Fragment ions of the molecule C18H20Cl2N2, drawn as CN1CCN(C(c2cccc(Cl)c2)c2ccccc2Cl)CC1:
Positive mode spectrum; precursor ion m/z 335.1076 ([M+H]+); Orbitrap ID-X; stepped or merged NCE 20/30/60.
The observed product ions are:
ProductMz	int	assignment
235.008	1.000	C13H9Cl2+
165.070	0.699	C13H9+
199.031	0.257	C13H8Cl+
200.039	0.238	C13H9Cl+
335.105	0.052
99.091	0.047	C5H11N2+
227.037	0.021
